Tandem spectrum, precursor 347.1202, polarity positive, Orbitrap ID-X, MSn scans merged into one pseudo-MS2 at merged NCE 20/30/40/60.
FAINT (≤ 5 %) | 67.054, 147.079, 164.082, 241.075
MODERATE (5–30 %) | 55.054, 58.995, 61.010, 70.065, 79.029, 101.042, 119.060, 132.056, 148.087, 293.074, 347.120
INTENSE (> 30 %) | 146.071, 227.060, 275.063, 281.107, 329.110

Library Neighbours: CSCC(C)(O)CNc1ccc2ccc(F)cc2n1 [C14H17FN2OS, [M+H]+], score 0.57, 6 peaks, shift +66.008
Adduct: [M+H]+
Candidate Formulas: C16H18F4N2S (+0.7 ppm), C13H22N4O3S2 (-1.2 ppm), C20H20ClFO2 (-1.9 ppm), C13H25ClFO5P (+4.9 ppm); 45 CHNOPSFCl formulas within 5 ppm
Formula: C13H22N4O3S2
Rdbe: 5
Smiles: CSCC(C)(O)CNc1ccc(S(=O)(=O)NCC2CC2)nn1
